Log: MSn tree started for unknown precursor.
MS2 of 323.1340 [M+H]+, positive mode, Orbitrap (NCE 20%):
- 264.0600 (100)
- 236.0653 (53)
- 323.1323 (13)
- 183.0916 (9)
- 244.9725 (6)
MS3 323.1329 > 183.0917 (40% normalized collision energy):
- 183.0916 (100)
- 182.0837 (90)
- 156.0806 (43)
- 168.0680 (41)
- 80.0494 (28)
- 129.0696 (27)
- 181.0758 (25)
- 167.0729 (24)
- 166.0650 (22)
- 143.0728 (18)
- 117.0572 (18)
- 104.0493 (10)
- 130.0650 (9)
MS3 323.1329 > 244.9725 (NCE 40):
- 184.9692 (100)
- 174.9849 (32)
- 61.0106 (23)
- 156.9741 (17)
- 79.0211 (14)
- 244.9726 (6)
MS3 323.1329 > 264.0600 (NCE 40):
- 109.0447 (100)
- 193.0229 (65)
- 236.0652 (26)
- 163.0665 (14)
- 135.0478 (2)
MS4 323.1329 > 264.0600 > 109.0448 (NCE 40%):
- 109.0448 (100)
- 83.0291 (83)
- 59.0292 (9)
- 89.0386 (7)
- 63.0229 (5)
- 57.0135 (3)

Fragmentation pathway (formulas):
C15H20FN4OS+ -(C3H9N)-> C12H11FN3OS+ -(C5H5N3OS)-> C7H6F+
Question: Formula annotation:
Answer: C15H19FN4OS
Question: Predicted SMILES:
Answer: CC(C)NC(=O)CN(C)c1nnc(Cc2ccc(F)cc2)s1
Question: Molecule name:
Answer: 2-({5-[(4-fluorophenyl)methyl]-1,3,4-thiadiazol-2-yl}(methyl)amino)-N-(propan-2-yl)acetamide
